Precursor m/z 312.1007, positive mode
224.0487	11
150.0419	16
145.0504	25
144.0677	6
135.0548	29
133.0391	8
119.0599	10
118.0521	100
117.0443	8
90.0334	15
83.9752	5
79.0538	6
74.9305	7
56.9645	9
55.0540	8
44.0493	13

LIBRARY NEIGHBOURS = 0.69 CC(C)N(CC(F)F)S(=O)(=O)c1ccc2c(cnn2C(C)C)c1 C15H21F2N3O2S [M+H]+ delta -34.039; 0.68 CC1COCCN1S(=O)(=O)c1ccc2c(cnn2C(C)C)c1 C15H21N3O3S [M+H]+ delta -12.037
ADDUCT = [M+H]+
CANDIDATE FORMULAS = C11H19F2N3OS2 (-1.1 ppm), C13H17N3O4S (-1.8 ppm), C8H17F4N3O3S (+2.4 ppm), C13H20ClF2NOS (+3.9 ppm); 24 CHNOPSFCl formulas within 5 ppm
FORMULA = C13H17N3O4S
SMILES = CC(NS(=O)(=O)c1ccc2c(cnn2C(C)C)c1)C(=O)O
INSTRUMENT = Orbitrap ID-X
COLLISION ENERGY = 60% (normalized)
